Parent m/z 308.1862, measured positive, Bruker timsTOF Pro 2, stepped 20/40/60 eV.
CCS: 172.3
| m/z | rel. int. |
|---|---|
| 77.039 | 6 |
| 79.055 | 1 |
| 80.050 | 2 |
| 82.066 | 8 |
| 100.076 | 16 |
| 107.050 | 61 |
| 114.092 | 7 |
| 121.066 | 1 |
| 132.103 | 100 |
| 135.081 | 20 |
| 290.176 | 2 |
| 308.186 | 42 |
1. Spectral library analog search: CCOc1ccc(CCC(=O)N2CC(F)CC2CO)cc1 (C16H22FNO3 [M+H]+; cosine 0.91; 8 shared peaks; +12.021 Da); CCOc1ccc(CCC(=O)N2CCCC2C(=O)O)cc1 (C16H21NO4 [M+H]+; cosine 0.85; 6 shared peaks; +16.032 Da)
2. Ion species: [M+H]+
3. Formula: C17H25NO4
4. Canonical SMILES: CCOc1ccc(CCC(=O)N2CC(OC)CC2CO)cc1
5. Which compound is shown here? 3-(4-ethoxyphenyl)-1-[(2S,4R)-2-(hydroxymethyl)-4-methoxypyrrolidin-1-yl]propan-1-one
